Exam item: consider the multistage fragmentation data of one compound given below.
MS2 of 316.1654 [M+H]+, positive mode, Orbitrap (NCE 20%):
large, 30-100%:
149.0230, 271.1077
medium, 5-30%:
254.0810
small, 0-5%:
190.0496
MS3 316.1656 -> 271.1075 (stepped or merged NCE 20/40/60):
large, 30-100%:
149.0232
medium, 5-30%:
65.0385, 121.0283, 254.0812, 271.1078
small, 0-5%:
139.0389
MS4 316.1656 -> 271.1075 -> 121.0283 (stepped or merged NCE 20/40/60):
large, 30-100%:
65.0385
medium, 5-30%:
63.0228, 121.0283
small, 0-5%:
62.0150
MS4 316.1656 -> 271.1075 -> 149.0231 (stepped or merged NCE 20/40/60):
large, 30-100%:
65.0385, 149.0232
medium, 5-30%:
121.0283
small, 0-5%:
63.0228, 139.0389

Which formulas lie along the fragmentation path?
C17H22N3O3+ -(C2H7N)-> C15H15N2O3+ -(C8H10N2O)-> C7H5O2+
C17H22N3O3+ -(C2H7N)-> C15H15N2O3+ -(C7H10N2)-> C8H5O3+
formula: C17H21N3O3
smiles: C1Oc2ccc(C(=O)NCC(c3cccn3C)N(C)C)cc2O1
